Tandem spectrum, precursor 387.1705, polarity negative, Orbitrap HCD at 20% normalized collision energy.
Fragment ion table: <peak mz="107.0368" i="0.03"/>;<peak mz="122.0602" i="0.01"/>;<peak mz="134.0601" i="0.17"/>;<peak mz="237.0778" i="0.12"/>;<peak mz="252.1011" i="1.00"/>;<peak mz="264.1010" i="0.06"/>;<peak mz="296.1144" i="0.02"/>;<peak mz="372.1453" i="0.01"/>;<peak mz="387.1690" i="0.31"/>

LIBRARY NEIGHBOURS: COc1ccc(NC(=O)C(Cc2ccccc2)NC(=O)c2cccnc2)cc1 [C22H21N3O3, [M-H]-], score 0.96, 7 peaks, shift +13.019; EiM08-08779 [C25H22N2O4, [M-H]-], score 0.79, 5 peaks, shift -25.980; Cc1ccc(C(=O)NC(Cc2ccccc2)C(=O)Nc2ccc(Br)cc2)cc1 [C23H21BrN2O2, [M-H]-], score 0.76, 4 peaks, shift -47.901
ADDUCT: [M-H]-
FORMULA: C24H24N2O3
FRAGMENTS: 252.1011 C16H14NO2-, 237.0778 C15H11NO2-, 134.0601 C8H8NO-
SMILES: COc1ccc(NC(=O)C(Cc2ccccc2)NC(=O)c2ccc(C)cc2)cc1
